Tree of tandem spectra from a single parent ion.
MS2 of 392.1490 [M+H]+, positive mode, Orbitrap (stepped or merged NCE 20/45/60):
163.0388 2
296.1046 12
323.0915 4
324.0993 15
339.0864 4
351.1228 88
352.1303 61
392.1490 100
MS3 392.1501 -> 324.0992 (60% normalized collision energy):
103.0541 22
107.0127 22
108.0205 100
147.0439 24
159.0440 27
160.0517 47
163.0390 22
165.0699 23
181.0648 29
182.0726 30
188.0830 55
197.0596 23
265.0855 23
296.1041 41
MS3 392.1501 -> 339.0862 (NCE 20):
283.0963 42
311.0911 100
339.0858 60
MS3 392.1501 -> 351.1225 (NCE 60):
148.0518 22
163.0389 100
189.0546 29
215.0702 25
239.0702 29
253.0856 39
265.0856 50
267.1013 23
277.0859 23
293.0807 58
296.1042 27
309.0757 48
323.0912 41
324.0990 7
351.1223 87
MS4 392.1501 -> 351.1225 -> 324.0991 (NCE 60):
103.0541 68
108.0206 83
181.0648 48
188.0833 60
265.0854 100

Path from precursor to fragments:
C23H22NO5+ -(C4H6N)-> C19H16O5+
C23H22NO5+ -(C2H3N)-> C21H19O5+ -(C2H3)-> C19H16O5+
Formula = C23H21NO5
Class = Isoflavonoids / Isoflav-2-enes
Smiles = CCc1cc2c(=O)c(-c3ccc4c(c3)OCCCO4)c(C)oc2cc1OCC#N
